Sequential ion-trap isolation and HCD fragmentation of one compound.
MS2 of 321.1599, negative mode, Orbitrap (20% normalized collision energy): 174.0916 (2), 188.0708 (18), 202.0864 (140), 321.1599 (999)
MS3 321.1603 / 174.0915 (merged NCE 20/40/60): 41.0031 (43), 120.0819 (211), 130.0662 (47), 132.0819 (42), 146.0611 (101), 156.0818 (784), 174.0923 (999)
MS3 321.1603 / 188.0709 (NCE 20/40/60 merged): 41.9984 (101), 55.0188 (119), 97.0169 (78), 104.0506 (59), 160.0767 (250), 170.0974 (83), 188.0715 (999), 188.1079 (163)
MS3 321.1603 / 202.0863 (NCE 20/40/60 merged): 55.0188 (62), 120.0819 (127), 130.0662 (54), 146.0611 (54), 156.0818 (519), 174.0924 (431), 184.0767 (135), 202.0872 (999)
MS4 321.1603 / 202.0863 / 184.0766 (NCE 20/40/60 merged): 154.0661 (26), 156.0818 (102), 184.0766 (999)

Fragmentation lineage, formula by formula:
C20H21N2O2-, minus C9H9NO gives C11H12NO-
C20H21N2O2-, minus C9H11N gives C11H10NO2-
C20H21N2O2-, minus C8H9N gives C12H12NO2-, minus H2O gives C12H10NO-
adduct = [M-H]-
formula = C20H22N2O2
smiles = Cc1cccc(C)c1NC(=O)C1CC(=O)N(Cc2ccccc2)C1
